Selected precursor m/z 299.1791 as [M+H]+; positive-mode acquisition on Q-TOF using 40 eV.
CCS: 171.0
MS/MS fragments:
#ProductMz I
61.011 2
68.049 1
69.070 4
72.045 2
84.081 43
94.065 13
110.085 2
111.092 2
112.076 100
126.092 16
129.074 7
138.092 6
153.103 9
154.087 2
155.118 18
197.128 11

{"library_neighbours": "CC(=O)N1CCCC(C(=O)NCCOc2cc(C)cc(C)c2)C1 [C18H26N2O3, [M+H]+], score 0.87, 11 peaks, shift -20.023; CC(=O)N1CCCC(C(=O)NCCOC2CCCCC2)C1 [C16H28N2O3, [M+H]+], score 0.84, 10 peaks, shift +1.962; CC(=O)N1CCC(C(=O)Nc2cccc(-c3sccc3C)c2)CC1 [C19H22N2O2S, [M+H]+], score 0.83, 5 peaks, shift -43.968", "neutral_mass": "298.1715", "candidate_formulas": "C13H20F2N6 (+0.2 ppm), C15H26N2O2S (+1.1 ppm), C10H27ClN6S (+4.0 ppm); 21 CHNOPSFCl formulas within 10 ppm", "formula": "C15H26N2O2S", "fragments": "155.118 C8H15N2O+; 112.076 C6H10NO+; 84.081 C5H10N+", "name": "1-acetyl-N-[2-(cyclopentylsulfanyl)ethyl]piperidine-4-carboxamide", "smiles": "C1CCC(SCCNC(=O)C2CCN(C(C)=O)CC2)C1"}
